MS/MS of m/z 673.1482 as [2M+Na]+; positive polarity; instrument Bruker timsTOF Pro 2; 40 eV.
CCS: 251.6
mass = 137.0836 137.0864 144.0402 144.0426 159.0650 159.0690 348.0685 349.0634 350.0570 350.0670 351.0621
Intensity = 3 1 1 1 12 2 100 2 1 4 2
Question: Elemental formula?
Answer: C15H16FNO4S
Question: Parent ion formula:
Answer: C30H32F2N2NaO8S2+
Question: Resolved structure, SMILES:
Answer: COc1ccc(S(=O)(=O)Nc2cc(C)ccc2OC)c(F)c1
Question: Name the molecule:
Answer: 2-fluoro-4-methoxy-N-(2-methoxy-5-methylphenyl)benzene-1-sulfonamide
